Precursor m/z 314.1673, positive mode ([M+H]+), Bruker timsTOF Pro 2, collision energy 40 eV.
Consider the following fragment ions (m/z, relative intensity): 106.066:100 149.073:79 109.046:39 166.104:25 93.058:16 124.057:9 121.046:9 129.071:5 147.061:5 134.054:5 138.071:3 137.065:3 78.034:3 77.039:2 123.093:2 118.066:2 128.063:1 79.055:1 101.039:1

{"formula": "C18H20FN3O", "smiles": "Fc1cccc(C2(CNC(=O)NCCc3cccnc3)CC2)c1", "name": "3-{[1-(3-fluorophenyl)cyclopropyl]methyl}-1-[2-(pyridin-3-yl)ethyl]urea"}
